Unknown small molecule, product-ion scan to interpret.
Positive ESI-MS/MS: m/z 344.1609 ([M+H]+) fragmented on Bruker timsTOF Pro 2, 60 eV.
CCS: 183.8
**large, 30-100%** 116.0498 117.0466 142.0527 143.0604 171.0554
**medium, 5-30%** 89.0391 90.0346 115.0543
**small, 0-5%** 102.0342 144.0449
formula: C18H21N3O4
smiles: O=C(O)CCN(C(=O)c1ccc(-n2cccn2)cc1)C1CCOCC1
